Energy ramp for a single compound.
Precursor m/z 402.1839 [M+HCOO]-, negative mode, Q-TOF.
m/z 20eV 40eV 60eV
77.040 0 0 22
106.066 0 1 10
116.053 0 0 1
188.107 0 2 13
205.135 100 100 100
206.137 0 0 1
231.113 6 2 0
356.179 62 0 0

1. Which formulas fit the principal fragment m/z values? 356.179 C20H23FN3O2-; 205.135 C12H17N2O-; 188.107 C12H14NO-; 106.066 C7H8N-; 77.040 C6H5-
2. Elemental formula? C20H24FN3O2
3. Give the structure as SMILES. C(CC)C(NC(=O)NCc1ccc(F)cc1)C(=O)NCc1ccccc1
4. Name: N-benzyl-2-({[(4-fluorophenyl)methyl]carbamoyl}amino)pentanamide
